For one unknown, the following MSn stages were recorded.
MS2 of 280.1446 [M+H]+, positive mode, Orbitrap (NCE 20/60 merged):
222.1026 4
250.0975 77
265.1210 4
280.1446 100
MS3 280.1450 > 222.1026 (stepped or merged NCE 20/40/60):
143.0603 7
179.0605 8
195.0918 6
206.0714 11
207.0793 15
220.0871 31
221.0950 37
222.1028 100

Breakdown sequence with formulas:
C17H18N3O+ -(C3H6O)-> C14H12N3+
Deduce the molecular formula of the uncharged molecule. C17H17N3O
What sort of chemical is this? Organic nitrogen compounds > Organonitrogen compounds > Amines
Assigned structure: COc1ccc(N(C)c2nc(C)nc3ccccc23)cc1
Name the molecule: Verubulin
